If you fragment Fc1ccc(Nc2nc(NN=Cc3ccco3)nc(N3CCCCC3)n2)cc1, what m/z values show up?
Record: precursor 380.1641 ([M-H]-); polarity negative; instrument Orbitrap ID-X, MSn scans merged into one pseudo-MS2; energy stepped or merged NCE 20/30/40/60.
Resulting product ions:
strong (>30%): 287.1415 135.0358
medium (5-30%): 380.1629 176.0931 151.0983 115.0298 66.0094 41.0142
weak (<5%): 88.0190 64.0190
